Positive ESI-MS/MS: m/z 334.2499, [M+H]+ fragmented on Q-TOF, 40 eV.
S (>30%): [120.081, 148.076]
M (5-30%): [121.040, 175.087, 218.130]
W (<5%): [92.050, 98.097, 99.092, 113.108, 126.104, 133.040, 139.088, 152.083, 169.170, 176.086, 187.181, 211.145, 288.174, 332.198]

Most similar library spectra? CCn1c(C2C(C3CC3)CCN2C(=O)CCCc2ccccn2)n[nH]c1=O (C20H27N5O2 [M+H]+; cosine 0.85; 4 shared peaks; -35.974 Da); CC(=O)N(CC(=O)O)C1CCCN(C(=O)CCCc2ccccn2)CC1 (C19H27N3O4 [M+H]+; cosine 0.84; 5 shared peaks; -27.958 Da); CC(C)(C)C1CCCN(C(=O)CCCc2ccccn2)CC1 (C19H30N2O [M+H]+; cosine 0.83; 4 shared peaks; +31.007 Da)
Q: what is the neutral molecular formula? C19H31N3O2
Note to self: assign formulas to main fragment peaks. 218.130 C12H16N3O+, 187.181 C10H23N2O+, 175.087 C10H11N2O+, 148.076 C9H10NO+, 120.081 C8H10N+, 92.050 C6H6N+
Substructures: amide; alcohol; tertiary amine; pyridine; piperazine
Annotated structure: CC(C)(C)C(O)CN1CCN(C(=O)CCCc2ccccn2)CC1
